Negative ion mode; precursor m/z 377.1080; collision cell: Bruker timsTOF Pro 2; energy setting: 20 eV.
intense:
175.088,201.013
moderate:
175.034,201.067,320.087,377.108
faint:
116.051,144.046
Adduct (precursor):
[M-H]-
Best-fit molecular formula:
C20H18N4O2S
Structure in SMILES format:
CNC(=O)C1Cc2ccccc2N1C(=O)Cc1csc(-c2cccnc2)n1
Assigned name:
N-methyl-1-{2-[2-(pyridin-3-yl)-1,3-thiazol-4-yl]acetyl}-2,3-dihydro-1H-indole-2-carboxamide
